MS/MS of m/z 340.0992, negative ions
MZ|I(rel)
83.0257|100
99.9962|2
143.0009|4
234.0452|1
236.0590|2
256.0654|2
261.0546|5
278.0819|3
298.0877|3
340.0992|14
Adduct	[M-H]-
Neutral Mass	341.1055
Formula	C14H17ClFN5O2
Fragments	298.0877 C12H14ClFN5O-; 278.0819 C12H13ClN5O-
Smiles	Cc1nc(CN2CC(F)CC2CNC(=O)c2cc(Cl)c[nH]2)no1
Instrument	Bruker timsTOF Pro 2
Collision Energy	stepped 20/40/60 eV
Ccs	177.2
